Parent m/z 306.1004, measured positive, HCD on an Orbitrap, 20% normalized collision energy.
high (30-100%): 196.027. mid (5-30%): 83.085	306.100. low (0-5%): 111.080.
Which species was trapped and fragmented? [M+H]+
Molecular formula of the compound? C15H16ClN3O2
Identify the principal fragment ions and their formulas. 196.027 C8H7ClN3O+; 111.080 C7H11O+; 83.085 C6H11+
Single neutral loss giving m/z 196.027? C7H10O
Please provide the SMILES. C1(C(=O)Nc2nnc(-c3ccccc3Cl)o2)CCCCC1
